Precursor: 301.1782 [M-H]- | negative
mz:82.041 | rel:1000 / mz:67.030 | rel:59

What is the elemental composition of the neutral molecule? C15H22N6O
Proposed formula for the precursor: C15H21N6O-
Which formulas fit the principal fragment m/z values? 82.041 C3H4N3-; 67.030 C3H3N2-
Functional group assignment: urea, imidazole, pyrazole
Putative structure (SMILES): O=C(NCCn1ccnc1)Nc1ccnn1C1CCCCC1
Which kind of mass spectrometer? Bruker timsTOF Pro 2
CE: 60 eV
CCS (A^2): 178.4
